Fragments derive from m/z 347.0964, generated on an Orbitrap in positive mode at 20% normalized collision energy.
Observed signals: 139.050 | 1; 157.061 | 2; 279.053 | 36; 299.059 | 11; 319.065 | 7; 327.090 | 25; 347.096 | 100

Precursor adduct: [M+H]+
Which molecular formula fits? C13H13F3N4O4
Report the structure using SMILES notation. CCOC(=O)c1cnn(-c2nc(OC)cc(OC)n2)c1C(F)(F)F
